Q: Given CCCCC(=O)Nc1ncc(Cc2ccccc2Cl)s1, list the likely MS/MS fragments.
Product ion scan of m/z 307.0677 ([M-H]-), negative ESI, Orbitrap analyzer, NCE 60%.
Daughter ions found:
MAJOR [over 30%]: 125.0712, 118.0291, 97.9937
